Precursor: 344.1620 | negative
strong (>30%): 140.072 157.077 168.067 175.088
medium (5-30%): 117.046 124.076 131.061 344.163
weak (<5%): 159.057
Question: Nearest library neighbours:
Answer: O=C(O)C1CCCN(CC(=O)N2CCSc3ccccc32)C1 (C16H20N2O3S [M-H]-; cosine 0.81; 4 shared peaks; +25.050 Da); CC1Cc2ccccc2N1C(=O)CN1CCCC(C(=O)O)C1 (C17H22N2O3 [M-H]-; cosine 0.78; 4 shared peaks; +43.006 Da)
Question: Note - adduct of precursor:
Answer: [M-H]-
Question: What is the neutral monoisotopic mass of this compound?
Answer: 345.1689
Question: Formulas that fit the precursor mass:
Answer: C18H23N3O4 (+1.2 ppm), C10H24FN5O7 (+9.6 ppm), C15H24F5NO2 (-10.0 ppm); 48 CHNOPSFCl formulas within 10 ppm
Question: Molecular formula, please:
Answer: C18H23N3O4
Question: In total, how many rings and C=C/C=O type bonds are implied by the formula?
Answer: 9
Question: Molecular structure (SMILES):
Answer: CC1(C)C(=O)Nc2ccccc2N1C(=O)CN1CCCC(C(=O)O)C1
Question: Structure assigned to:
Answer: 1-[2-(2,2-dimethyl-3-oxo-1,2,3,4-tetrahydroquinoxalin-1-yl)-2-oxoethyl]piperidine-3-carboxylic acid
Question: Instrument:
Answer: Bruker timsTOF Pro 2
Question: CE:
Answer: stepped 20/40/60 eV
Question: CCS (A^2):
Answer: 172.9
